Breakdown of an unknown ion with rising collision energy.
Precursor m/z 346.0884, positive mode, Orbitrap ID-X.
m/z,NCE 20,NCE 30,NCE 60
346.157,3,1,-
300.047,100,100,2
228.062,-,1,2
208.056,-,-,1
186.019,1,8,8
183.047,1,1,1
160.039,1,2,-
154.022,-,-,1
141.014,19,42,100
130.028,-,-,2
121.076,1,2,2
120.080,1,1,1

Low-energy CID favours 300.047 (C16H8F2NO3+), whereas high-energy CID favours 141.014 (C7H3F2O+).
Adduct: [M+H]+
Fragments: 300.047 C16H8F2NO3+, 141.014 C7H3F2O+
Formula: C18H13F2NO4
Smiles: CCOC(=O)c1oc2ccccc2c1NC(=O)c1c(F)cccc1F
